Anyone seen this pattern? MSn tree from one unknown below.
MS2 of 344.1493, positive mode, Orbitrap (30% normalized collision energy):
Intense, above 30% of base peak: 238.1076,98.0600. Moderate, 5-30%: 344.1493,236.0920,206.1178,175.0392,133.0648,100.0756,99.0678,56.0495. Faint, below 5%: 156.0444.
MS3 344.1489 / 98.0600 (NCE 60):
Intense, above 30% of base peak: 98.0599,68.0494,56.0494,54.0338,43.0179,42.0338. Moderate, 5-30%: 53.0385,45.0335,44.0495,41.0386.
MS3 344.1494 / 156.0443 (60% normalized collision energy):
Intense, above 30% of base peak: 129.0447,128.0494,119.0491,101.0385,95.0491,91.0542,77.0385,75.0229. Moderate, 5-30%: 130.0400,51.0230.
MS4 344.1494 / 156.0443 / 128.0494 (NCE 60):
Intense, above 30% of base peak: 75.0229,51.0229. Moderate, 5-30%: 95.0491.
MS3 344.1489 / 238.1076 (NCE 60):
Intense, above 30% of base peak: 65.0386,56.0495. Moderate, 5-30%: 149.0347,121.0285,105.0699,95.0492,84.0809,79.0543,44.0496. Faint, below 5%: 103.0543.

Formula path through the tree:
C19H22NO5+, minus C14H14O4 gives C5H8NO+
C19H22NO5+, minus C9H16O4 gives C10H6NO+, minus CO gives C9H6N+
C19H22NO5+, minus C7H6O gives C12H16NO4+
Adduct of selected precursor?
[M+H]+
What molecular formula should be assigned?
C19H21NO5
Give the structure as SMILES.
O=C(O)c1ccc(OCC(O)CN2CCOc3ccccc3C2)cc1
